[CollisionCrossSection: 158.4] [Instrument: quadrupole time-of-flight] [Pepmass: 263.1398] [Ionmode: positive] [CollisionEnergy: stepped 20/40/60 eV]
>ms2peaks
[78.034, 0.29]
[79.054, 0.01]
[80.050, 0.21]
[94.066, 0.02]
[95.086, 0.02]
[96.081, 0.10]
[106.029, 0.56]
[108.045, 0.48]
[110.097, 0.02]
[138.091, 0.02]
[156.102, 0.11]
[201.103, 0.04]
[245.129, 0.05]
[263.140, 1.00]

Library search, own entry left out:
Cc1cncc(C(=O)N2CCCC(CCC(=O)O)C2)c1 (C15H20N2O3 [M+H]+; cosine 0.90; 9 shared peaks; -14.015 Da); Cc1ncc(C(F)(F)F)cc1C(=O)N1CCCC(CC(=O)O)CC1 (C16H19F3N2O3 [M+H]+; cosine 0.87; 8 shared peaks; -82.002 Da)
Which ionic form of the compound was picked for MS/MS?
[M+H]+
Suggest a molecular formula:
C14H18N2O3
Which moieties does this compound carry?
carboxylic acid, amide, pyridine, piperidine
Output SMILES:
O=C(O)CCC1CCCN(C(=O)c2cccnc2)C1
Name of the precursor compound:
3-[1-(pyridine-3-carbonyl)piperidin-3-yl]propanoic acid
